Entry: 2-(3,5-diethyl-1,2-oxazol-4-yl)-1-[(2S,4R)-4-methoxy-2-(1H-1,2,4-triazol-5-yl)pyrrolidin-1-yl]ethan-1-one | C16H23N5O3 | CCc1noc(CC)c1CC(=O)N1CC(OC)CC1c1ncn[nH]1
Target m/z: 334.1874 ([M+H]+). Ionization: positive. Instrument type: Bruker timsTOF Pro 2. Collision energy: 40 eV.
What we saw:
68.050 ... 422 C4H6N+
70.040 ... 560 C2H4N3+
74.061 ... 124 C3H8NO+
82.065 ... 106 C5H8N+
96.056 ... 153 C4H6N3+
100.076 ... 745 C5H10NO+
110.061 ... 999 C6H8NO+
110.097 ... 22 C7H12N+
120.057 ... 556 C6H6N3+
135.068 ... 64 C6H7N4+
137.083 ... 595 C6H9N4+
138.092 ... 381 C8H12NO+
166.086 ... 30 C9H12NO2+
169.109 ... 674 C7H13N4O+
183.113 ... 31 C9H15N2O2+
Collision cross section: 177.7
